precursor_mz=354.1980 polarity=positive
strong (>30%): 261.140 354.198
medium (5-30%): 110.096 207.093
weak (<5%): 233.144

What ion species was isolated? [M+H]+. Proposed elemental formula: C21H24FN3O. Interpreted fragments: 261.140 C15H18FN2O+; 207.093 C11H12FN2O+; 110.096 C7H12N+. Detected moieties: lactam, tertiary amine, aniline nitrogen, benzene ring, piperidine, aryl fluoride. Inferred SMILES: O=C1C(N2CCC(Nc3ccccc3)CC2)CCN1c1ccccc1F. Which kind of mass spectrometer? Bruker timsTOF Pro 2. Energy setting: 20 eV. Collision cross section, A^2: 183.3.
